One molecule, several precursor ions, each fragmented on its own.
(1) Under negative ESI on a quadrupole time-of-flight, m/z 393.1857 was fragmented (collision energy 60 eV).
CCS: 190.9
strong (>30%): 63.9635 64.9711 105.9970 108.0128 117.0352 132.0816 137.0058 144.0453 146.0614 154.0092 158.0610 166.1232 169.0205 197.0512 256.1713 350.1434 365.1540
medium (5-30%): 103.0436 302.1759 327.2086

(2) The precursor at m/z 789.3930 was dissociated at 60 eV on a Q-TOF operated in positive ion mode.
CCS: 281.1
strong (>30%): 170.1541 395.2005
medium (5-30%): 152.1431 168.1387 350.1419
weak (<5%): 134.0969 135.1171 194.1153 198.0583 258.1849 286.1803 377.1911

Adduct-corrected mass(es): 394.1930 from 393.1857 as [M-H]-, 394.1929 from 789.3930 as [2M+H]+.
What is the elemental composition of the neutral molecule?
C20H30N2O4S
Major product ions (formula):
from the [2M+H]+ precursor, 350.1419 C18H24NO4S+, 170.1541 C10H20NO+, 168.1387 C10H18NO+, 152.1431 C10H18N+
What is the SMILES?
CCNS(=O)(=O)c1ccc(CC(=O)N2CCC(C3CCCOC3)CC2)cc1
